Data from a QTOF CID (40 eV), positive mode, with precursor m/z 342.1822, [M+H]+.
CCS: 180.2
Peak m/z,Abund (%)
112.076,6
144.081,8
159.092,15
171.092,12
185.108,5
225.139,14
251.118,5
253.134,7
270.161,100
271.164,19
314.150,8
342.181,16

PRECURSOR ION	C19H24N3O3+
NEUTRAL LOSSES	C2H4 (ethylene) to 314.150
FORMULA	C19H23N3O3
RDBE	10
SMILES	CCOC(=O)c1cnc2ccc(C)cc2c1N1CCCC(C(N)=O)C1
